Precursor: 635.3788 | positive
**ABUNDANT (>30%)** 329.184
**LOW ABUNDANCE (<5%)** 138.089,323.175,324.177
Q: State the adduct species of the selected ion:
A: [2M+Na]+
Q: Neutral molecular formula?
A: C17H26N2O3
Q: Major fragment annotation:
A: 329.184 C17H26N2NaO3+
Q: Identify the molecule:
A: 1-[(4-ethoxy-3-methylphenyl)methyl]-3-[(2-hydroxycyclopentyl)methyl]urea
Q: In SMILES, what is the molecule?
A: CCOc1ccc(CNC(=O)NCC2CCCC2O)cc1C
Q: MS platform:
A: Bruker timsTOF Pro 2
Q: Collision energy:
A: 20/40/60 eV combined
Q: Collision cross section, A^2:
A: 251.3
